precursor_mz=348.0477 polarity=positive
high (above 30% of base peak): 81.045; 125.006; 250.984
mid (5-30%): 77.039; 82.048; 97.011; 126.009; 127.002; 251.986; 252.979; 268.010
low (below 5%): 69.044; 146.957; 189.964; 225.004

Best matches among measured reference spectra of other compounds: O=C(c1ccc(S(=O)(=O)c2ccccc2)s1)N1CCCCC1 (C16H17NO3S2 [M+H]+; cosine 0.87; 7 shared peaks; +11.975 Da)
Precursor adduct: [M+H]+
Monoisotopic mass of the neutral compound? 347.0398
Formulas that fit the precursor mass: C15H13N3O3S2 (+1.7 ppm), C11H9F3N5O3P (+2.6 ppm), C14H9F4NO5 (-3.6 ppm), C11H13ClF3NO6 (+6.0 ppm); 112 CHNOPSFCl formulas within 10 ppm
So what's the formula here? C15H13N3O3S2
Formula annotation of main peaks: 268.010 C11H10NO3S2+; 250.984 C11H7O3S2+; 125.006 C6H5OS+; 97.011 C5H5S+; 81.045 C4H5N2+
Can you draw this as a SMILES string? O=C(NCc1ncc[nH]1)c1ccc(S(=O)(=O)c2ccccc2)s1
MS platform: Bruker timsTOF Pro 2
Which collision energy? 40 eV
CCS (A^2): 188.2
